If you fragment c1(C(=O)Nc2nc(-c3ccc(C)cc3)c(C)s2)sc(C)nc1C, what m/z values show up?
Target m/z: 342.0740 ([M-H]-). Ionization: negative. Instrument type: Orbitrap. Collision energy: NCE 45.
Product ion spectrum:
- + below 5%: 146.0216
- ++ 5-30%: 180.0229 342.0735 [C17H16N3OS2-]
- +++ above 30% of base peak: 70.9955 112.0221 [C5H6NS-]
